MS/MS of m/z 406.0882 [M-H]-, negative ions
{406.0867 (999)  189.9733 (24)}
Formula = C20H22ClNO4S
Name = terutroban
Smiles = Cc1ccc2c(c1CCC(=O)O)CCC(NS(=O)(=O)c1ccc(Cl)cc1)C2
Instrument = Orbitrap ID-X
Collision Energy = NCE 20
